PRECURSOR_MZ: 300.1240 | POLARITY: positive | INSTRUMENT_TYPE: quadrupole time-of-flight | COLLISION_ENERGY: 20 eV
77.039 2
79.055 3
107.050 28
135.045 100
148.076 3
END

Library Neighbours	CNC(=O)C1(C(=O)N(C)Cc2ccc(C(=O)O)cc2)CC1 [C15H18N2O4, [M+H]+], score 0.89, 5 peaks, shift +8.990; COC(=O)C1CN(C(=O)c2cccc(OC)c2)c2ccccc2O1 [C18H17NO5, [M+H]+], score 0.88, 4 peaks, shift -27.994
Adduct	[M+H]+
Neutral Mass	299.1158
Formula	C17H17NO4
Fragments	135.045 C8H7O2+, 107.050 C7H7O+
Smiles	c1coc(C2CC2)c1C(=O)Nc1ccccc1CC(=O)OC
